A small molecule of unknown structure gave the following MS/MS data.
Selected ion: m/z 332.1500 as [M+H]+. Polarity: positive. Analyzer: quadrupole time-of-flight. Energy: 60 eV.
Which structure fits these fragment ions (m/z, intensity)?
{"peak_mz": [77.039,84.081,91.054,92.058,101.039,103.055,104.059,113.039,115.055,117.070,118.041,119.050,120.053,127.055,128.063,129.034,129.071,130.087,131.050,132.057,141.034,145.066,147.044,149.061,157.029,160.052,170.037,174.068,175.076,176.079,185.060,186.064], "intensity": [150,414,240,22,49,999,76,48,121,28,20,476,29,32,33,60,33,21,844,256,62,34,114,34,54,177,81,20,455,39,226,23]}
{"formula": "C18H21NO5", "groups": "carboxylic acid; amide; benzene ring; piperidine", "smiles": "O=C(O)C1CCCCN1C(=O)C1CC1c1ccc2c(c1)OCCO2"}
